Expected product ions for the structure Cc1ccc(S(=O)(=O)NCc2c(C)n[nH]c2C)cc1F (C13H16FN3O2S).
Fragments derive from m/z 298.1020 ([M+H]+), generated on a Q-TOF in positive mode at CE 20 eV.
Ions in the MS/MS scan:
x=97.0766 intensity=100
x=109.0765 intensity=81
x=173.0072 intensity=17
x=202.0339 intensity=6
x=298.1025 intensity=93
CCS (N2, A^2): 170.0
